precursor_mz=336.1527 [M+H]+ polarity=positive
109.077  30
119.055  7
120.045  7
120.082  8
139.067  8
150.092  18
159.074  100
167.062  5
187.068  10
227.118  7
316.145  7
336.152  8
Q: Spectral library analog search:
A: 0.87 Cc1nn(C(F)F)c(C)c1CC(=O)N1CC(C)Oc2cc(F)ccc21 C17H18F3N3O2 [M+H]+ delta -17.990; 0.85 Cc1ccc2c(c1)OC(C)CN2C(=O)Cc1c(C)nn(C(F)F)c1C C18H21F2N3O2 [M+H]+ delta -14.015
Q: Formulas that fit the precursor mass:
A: C14H20F3N3O3 (-0.8 ppm), C18H23FNO2P (+1.1 ppm), C17H19F2N3O2 (+2.7 ppm), C12H20ClF2N7 (+5.2 ppm), C15H18F5N3 (+10.0 ppm); 45 CHNOPSFCl formulas within 10 ppm
Q: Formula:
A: C17H19F2N3O2
Q: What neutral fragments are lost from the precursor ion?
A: FH (hydrogen fluoride) to 316.145
Q: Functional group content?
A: amide, benzene ring, pyrazole
Q: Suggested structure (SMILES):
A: Cc1nn(C(F)F)c(C)c1CC(=O)N1c2ccccc2OCC1C
Q: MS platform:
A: Bruker timsTOF Pro 2
Q: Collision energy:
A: 40 eV
Q: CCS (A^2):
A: 177.3
